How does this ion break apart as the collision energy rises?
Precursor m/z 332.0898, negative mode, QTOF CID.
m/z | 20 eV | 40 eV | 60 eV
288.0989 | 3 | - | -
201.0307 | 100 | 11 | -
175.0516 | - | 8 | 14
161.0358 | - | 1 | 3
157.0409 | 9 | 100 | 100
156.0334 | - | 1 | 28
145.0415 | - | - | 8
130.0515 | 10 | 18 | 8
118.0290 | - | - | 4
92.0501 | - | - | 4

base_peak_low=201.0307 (C10H5N2O3-); base_peak_high=157.0409 (C9H5N2O-)
{"adduct": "[M-H]-", "fragments": "201.0307 C10H5N2O3-, 175.0516 C9H7N2O2-, 157.0409 C9H5N2O-, 156.0334 C9H4N2O-, 130.0515 C5H8NO3-", "formula": "C15H15N3O6", "name": "4-[2-(2,4-dioxo-1,2,3,4-tetrahydroquinazolin-3-yl)acetyl]morpholine-3-carboxylic acid", "smiles": "O=C(O)C1COCCN1C(=O)Cn1c(=O)[nH]c2ccccc2c1=O"}
